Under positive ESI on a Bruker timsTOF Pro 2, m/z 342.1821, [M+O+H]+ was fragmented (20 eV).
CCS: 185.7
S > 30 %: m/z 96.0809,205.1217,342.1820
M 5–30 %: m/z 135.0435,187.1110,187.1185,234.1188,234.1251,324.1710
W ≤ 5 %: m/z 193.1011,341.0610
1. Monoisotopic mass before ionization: 325.1790
2. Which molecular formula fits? C19H23N3O2
3. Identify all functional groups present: amide, methoxy, benzene ring, pyrimidine
4. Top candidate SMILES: COc1ccc(C2CCCCCN2C(=O)c2ccnc(C)n2)cc1
